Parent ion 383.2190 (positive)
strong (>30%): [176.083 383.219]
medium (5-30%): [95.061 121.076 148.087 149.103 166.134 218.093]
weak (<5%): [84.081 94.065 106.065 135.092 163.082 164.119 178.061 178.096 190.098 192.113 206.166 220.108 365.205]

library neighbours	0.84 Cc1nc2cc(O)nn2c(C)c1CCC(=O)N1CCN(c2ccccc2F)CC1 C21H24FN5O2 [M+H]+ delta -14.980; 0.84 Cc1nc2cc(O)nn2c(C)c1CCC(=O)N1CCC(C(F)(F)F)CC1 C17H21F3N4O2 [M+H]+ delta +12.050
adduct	[M+H]+
neutral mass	382.2117
candidate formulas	C20H26N6O2 (0.0 ppm), C16H31FN2O7 (+0.5 ppm), C12H30N8O4S (+1.7 ppm), C15H27ClN10 (+2.2 ppm), C14H32Cl2N8 (-2.6 ppm); 54 CHNOPSFCl formulas within 10 ppm
formula	C20H26N6O2
precursor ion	C20H27N6O2+
fragments	218.093 C11H12N3O2+, 176.083 C9H10N3O+, 166.134 C9H16N3+, 148.087 C8H10N3+, 121.076 C7H9N2+
smiles	Cc1nc2cc(O)nn2c(C)c1CCC(=O)N1CCCC(c2cnn(C)c2)C1
instrument	Bruker timsTOF Pro 2
collision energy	stepped 20/40/60 eV
ccs	182.5
